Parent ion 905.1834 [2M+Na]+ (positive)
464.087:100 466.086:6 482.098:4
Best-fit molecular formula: C19H18F3N3O4S
Which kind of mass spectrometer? Bruker timsTOF Pro 2
Collision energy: 20/40/60 eV combined
Collision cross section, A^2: 275.2
